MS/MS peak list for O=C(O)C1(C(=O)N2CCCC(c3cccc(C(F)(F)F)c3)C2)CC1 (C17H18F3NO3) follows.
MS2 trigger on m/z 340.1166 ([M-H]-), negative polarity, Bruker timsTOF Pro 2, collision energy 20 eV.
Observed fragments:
84.046   13 <C4H6NO-> | 124.077   8 <C7H10NO->
159.043   10 <C8H6F3-> | 159.061   3 <C11H8F->
179.067   2 <C11H9F2-> | 199.074   100 <C11H10F3->
296.127   98 <C16H17F3NO-> | 340.118   22 <C17H17F3NO3->
CCS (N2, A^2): 178.1
